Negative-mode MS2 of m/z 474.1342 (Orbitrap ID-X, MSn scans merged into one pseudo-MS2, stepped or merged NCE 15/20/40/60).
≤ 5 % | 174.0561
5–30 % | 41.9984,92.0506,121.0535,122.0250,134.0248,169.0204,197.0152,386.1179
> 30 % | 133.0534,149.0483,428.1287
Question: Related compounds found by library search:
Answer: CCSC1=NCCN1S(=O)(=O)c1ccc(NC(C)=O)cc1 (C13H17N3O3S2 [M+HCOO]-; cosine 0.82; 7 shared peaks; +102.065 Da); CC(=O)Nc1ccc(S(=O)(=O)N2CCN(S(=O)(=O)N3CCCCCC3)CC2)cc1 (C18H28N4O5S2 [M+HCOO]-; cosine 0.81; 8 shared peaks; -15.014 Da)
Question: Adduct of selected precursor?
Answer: [M+HCOO]-
Question: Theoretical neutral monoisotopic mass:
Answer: 429.1358
Question: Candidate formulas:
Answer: C16H22Cl2FN9 (+0.2 ppm), C21H23N3O5S (+0.4 ppm), C13H22ClF6N5O2 (-1.5 ppm), C18H21F2N3O7 (+2.9 ppm); 99 CHNOPSFCl formulas within 5 ppm
Question: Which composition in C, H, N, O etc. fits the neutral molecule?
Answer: C21H23N3O5S
Question: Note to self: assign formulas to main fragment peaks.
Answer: 428.1287 C21H22N3O5S-, 386.1179 C19H20N3O4S-, 169.0204 C7H7NO2S-, 149.0483 C8H7NO2-, 133.0534 C8H7NO-
Question: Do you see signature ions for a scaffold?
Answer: 41.9984 = cyanate
Question: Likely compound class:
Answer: Benzenoids > Benzene and substituted derivatives
Question: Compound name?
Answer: N-[4-({5-METHOXY-1-METHYL-2-OXO-1,2-DIHYDROSPIRO[INDOLE-3,3'-PYRROLIDIN]-1'-YL}SULFONYL)PHENYL]ACETAMIDE
Question: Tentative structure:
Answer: COc1ccc2c(c1)C1(CCN(S(=O)(=O)c3ccc(NC(C)=O)cc3)C1)C(=O)N2C
